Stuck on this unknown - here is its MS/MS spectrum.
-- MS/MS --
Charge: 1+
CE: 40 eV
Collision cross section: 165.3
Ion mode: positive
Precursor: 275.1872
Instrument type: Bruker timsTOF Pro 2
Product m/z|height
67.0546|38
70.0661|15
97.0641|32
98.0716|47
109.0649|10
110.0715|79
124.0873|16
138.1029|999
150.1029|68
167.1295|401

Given [M+H]+, one obtains M = 275.1872 - 1.0073 = 274.1799 Da.
Taking C15H22N4O from the 8 candidates at 10 ppm (+2.1 ppm error, RDBE 7).
Interpreting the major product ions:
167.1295 C8H15N4+, loss of C7H8O
150.1029 C8H12N3+, loss of C7H11NO
138.1029 C7H12N3+, loss of C8H11NO
110.0715 C5H8N3+, loss of C10H15NO
98.0716 C4H8N3+, loss of C11H15NO
Putative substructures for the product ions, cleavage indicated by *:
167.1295 *N1CCCC(c2nncn2C)C1
150.1029 *CCCC(C*)c1nncn1C
98.0716 *C(*)c1nncn1C
Candidate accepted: Cn1cnnc1C1CCCN(C(=O)CC2C=CCC2)C1, C15H22N4O.
